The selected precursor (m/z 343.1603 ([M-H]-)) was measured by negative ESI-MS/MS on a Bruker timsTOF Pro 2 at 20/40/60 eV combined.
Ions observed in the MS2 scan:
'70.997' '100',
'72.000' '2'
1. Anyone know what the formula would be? C18H24N4OS
2. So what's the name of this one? 4-methyl-N-({1-[(1-phenylethyl)amino]cyclopentyl}methyl)-1,2,3-thiadiazole-5-carboxamide
3. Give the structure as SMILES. Cc1nnsc1C(=O)NCC1(NC(C)c2ccccc2)CCCC1
